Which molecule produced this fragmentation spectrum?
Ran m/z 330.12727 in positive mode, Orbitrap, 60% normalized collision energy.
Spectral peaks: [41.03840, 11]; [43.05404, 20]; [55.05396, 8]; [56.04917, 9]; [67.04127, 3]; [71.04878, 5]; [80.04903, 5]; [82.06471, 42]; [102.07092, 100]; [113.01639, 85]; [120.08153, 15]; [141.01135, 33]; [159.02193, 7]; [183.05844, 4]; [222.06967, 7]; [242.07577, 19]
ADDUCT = [M+H]+
PRECURSOR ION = C14H21FN3O3S+
FORMULA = C14H20FN3O3S
RDBE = 6
GROUPS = amide; alcohol; pyrrolidine; thiazole
SMILES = s1cc(CC(=O)N2CC(F)CC2CO)nc1NC(=O)C(C)C
